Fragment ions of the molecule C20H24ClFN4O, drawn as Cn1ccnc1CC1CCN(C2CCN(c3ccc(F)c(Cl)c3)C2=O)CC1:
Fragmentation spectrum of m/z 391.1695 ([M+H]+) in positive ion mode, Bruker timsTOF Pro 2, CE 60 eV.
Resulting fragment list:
above 30% of base peak at m/z 95.061 / 96.069 [C5H8N2+] / 109.077 / 163.124.
5-30% at m/z 121.077 / 133.077 / 135.093 / 158.018 [C7H6ClFN+].
Ion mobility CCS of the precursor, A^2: 190.9
